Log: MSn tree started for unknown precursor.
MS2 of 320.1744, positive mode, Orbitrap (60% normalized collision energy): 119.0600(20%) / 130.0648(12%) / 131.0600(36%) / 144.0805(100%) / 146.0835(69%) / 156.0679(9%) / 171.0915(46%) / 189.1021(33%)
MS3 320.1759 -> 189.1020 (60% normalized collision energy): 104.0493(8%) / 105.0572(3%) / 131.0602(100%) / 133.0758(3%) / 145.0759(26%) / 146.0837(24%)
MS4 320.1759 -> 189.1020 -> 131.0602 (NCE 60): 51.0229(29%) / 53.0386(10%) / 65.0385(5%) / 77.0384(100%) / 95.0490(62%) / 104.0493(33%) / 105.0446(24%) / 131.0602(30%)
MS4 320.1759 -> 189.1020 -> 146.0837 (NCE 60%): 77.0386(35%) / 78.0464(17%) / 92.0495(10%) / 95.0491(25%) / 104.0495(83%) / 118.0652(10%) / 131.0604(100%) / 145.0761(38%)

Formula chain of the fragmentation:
C20H22N3O+ -(C9H9N)-> C11H13N2O+ -(C3H6O)-> C8H7N2+
C20H22N3O+ -(C9H9N)-> C11H13N2O+ -(C2H3O)-> C9H10N2+
adduct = [M+H]+
formula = C20H21N3O
smiles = Cc1[nH]c2ccccc2c1Cc1nc2ccccc2n1CC(C)O
